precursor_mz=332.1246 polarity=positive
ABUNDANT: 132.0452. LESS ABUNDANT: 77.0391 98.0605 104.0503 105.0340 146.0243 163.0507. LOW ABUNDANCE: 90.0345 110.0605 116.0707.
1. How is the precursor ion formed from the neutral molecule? [M+H]+
2. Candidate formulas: C16H17N3O5 (+1.5 ppm), C8H22ClN7O3S (-6.1 ppm), C20H17N3S (+9.1 ppm); 57 CHNOPSFCl formulas within 10 ppm
3. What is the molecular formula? C16H17N3O5
4. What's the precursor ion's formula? C16H18N3O5+
5. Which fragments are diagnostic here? 77.0391 = phenyl
6. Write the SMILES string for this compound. O=C(O)C1CCN(C(=O)CCn2c(=O)[nH]c(=O)c3ccccc32)C1
7. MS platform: Bruker timsTOF Pro 2
8. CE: 60 eV
9. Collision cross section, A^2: 175.7
